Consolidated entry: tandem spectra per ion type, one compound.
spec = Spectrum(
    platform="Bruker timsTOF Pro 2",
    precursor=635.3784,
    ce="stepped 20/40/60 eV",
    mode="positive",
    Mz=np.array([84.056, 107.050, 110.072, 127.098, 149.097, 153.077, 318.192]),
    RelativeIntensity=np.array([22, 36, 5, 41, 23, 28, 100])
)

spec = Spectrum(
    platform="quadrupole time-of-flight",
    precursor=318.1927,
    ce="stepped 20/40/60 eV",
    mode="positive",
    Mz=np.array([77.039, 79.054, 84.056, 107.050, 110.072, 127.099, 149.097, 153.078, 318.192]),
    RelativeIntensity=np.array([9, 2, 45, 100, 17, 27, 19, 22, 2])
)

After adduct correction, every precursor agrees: 317.1856 from 635.3784 as [2M+H]+; 317.1854 from 318.1927 as [M+H]+.
FORMULA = C16H23N5O2
FRAGMENTS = from the [M+H]+ precursor, 153.078 C6H9N4O+; 149.097 C10H13O+; 127.099 C5H11N4+; 107.050 C7H7O+; 84.056 C3H6N3+
SMILES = CC(C)Oc1ccc(CNC(=O)NC(C)c2nncn2C)cc1
